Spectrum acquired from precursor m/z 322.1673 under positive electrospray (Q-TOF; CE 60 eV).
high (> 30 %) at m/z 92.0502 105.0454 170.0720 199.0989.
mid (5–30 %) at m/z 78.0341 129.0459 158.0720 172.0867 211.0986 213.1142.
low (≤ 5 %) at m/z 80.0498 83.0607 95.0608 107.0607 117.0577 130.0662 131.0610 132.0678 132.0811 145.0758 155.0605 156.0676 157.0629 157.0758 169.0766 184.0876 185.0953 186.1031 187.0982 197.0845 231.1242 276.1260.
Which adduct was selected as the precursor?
[M+H]+
From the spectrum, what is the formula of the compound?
C18H19N5O
Precursor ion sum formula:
C18H20N5O+
Write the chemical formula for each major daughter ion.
199.0989 C11H11N4+; 170.0720 C10H8N3+; 92.0502 C6H6N+
What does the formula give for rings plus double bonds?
12
What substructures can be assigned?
alcohol; pyridine; pyrimidine
In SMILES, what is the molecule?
c1(CN(CCO)c2cc(C)nc(-c3ccccn3)n2)cccnc1
